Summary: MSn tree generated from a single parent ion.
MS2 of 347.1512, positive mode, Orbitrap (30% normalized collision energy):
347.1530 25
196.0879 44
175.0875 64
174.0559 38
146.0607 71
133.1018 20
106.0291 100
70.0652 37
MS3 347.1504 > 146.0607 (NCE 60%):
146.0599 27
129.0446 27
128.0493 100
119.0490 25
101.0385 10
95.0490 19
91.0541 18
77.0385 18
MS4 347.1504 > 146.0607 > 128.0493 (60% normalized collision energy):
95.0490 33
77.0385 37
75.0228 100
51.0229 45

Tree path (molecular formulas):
C20H19N4O2+ -(C11H11N3O)-> C9H8NO+ -(H2O)-> C9H6N+
1. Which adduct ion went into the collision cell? [M+H]+
2. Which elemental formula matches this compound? C20H18N4O2
3. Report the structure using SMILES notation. O=C(NC1CCN(C(=O)c2ccncc2)C1)c1ccc2ccccc2n1
